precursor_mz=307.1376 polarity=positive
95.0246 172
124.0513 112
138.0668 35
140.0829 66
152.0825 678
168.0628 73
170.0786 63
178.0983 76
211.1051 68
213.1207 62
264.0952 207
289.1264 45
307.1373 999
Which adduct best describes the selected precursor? [M+H]+
Which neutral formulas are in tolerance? C15H16F2N4O (+3.6 ppm), C10H22F3N2O3P (-5.5 ppm), C14H18N4O4 (-8.1 ppm); 33 CHNOPSFCl formulas within 10 ppm
Formula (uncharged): C15H16F2N4O
What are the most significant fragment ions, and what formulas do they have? 264.0952 C13H12F2N3O+; 178.0983 C9H12N3O+; 152.0825 C7H10N3O+; 124.0513 C5H6N3O+; 95.0246 C4H3N2O+
What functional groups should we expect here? amide; aniline nitrogen; benzene ring; pyrazole; aryl fluoride
Best-matching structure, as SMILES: O=C(c1cc[nH]n1)N1CCCN(c2ccc(F)c(F)c2)CC1
MS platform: Bruker timsTOF Pro 2
Energy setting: 20 eV
Collision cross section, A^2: 165.2
